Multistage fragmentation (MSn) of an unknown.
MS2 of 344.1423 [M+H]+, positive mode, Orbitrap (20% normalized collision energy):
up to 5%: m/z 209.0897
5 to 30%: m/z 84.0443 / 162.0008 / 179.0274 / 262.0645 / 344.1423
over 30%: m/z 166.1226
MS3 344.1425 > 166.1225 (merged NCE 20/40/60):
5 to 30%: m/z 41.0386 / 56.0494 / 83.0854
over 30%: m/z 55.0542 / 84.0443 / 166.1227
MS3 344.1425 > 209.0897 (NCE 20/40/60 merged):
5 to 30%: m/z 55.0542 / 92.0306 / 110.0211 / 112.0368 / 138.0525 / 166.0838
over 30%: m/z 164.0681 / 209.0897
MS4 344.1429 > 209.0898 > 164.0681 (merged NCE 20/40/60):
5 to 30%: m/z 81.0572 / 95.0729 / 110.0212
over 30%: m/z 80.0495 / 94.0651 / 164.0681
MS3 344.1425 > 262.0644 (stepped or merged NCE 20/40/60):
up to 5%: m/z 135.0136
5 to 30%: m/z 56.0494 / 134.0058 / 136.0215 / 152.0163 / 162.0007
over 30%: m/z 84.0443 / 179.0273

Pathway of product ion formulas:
C18H22N3O2S+ -(C8H6N2OS)-> C10H16NO+
C18H22N3O2S+ -(C6H10)-> C12H12N3O2S+
{"formula": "C18H21N3O2S", "smiles": "O=C(NC1CC(=O)N(C2CCCCC2)C1)c1cnc2ccsc2c1", "name": "N-(1-cyclohexyl-5-oxopyrrolidin-3-yl)thieno[3,2-b]pyridine-6-carboxamide"}
